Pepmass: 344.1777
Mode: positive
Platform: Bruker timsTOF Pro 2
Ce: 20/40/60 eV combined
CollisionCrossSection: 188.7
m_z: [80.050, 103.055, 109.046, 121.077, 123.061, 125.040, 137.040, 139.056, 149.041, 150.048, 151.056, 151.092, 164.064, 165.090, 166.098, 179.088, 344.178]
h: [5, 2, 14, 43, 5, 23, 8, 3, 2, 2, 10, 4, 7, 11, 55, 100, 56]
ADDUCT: [M+H]+
PRECURSOR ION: C19H23FN3O2+
FRAGMENTS: 179.088 C11H12FO+, 125.040 C7H6FO+, 109.046 C7H6F+
DIAGNOSTIC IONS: 109.046 = fluorobenzyl
FORMULA: C19H22FN3O2
SMILES: CN(Cc1ccncc1)C(=O)NC1CC(C)(C)Oc2cc(F)ccc21
